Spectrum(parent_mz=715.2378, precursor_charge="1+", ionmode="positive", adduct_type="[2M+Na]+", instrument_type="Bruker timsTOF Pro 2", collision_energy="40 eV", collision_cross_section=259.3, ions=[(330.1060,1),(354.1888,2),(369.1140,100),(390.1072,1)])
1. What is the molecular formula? C17H16F2N4O2
2. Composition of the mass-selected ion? C34H32F4N8NaO4+
